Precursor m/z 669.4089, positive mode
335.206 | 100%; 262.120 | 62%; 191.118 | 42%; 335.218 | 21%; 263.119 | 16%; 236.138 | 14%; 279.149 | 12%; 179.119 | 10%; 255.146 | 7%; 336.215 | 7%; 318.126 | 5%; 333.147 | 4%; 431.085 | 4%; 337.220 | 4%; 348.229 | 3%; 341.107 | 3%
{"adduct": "[2M+H]+", "formula": "C17H26N4O3", "fragments": "335.206 C17H27N4O3+; 262.120 C13H16N3O3+; 236.138 C12H18N3O2+; 191.118 C11H15N2O+; 179.119 C10H15N2O+", "smiles": "Cc1ccc(C(=O)N(C)C)cc1NCC(=O)NC(=O)NC(C)(C)C", "instrument": "Bruker timsTOF Pro 2", "collision_energy": "20/40/60 eV combined", "ccs": "240.0"}
